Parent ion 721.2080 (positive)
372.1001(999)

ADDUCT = [2M+Na]+
NEUTRAL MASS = 349.1096
FORMULA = C16H19N3O4S
PRECURSOR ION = C32H38N6NaO8S2+
INSTRUMENT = Bruker timsTOF Pro 2
COLLISION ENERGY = 40 eV
CCS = 241.9
